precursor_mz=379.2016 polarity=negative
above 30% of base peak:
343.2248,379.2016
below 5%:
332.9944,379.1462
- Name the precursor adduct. [M+Cl]-
- Suggest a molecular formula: C18H28N6O
- Major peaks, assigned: 343.2248 C18H27N6O-
- Substructure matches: urea, pyrazole, pyrimidine
- Which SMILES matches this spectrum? Cc1nccc(CNC(=O)Nc2cc(C(C)(C)C)nn2C(C)(C)C)n1
- Instrument: Orbitrap ID-X
- Which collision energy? NCE 15
